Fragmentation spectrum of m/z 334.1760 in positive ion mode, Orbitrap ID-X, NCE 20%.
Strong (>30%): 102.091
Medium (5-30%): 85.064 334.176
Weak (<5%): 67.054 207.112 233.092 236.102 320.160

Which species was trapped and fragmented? [M+H]+
What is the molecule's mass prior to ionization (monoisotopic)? 333.1689
What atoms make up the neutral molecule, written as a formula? C17H23N3O4
Candidate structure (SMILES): COC(=O)N1CCc2ccc(NC(=O)NC3CCOCC3)cc2C1
